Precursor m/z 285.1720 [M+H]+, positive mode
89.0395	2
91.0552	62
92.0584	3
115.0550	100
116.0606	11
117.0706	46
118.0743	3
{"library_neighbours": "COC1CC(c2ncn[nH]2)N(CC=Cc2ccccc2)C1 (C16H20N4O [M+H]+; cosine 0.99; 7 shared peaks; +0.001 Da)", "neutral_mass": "284.1637", "formula": "C16H20N4O", "fragments": "117.0706 C9H9+, 115.0550 C9H7+, 91.0552 C7H7+", "name": "1-(3-phenylprop-2-en-1-yl)-3-[(1H-1,2,3-triazol-1-yl)methyl]pyrrolidin-3-ol", "smiles": "C1CC(O)(Cn2ccnn2)CN1CC=Cc1ccccc1", "instrument": "Bruker timsTOF Pro 2", "collision_energy": "60 eV", "ccs": "171.3"}
